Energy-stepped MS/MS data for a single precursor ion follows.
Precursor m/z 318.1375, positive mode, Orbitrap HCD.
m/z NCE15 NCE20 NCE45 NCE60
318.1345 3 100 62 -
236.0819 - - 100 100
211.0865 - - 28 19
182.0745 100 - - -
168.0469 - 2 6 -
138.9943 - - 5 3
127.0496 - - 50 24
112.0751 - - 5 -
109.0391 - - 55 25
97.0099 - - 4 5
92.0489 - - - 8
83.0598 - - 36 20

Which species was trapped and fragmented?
[M+H]+
Write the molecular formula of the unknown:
C15H19N5OS
Propose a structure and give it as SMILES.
C1(COc2ccc(C3CC3)nn2)CCN(c2nncs2)CC1
